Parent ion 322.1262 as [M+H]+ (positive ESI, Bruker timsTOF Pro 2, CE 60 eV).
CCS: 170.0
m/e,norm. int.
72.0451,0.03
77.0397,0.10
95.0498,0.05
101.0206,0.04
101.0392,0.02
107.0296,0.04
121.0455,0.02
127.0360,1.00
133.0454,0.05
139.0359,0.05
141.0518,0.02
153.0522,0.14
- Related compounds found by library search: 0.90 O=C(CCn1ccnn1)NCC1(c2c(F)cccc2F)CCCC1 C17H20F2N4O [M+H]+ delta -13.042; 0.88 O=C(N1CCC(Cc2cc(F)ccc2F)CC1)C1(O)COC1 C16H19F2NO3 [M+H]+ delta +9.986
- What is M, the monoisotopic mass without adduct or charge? 321.1176
- Which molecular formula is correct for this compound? C17H17F2NO3
- Top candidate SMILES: CC(CNC(=O)COc1ccccc1O)c1ccc(F)cc1F
